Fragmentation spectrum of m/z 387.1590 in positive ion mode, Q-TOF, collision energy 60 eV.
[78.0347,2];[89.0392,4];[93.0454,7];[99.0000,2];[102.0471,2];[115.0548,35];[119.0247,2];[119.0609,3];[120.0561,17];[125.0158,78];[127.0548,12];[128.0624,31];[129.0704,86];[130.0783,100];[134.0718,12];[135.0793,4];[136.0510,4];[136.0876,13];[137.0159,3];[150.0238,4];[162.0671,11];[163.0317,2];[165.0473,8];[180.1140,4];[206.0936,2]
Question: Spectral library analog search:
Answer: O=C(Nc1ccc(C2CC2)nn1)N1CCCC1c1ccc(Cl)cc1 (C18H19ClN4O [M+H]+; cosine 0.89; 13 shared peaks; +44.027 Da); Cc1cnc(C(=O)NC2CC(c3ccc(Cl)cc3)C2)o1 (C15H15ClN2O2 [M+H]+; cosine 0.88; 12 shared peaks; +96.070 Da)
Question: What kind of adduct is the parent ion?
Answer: [M+H]+
Question: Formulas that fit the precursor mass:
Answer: C12H25Cl2FN8O (+1.2 ppm), C17H26N2O6S (+1.5 ppm), C20H23ClN4O2 (+2.0 ppm), C17H29ClF2O3S (+6.0 ppm), C12H20FN10O2P (+6.4 ppm); 112 CHNOPSFCl formulas within 10 ppm
Question: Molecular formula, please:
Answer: C20H23ClN4O2
Question: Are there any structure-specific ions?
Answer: 125.0158 = chlorobenzyl
Question: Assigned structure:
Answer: Clc1ccc(C(NC(=O)Nc2cccnc2N2CCOCC2)C2CC2)cc1
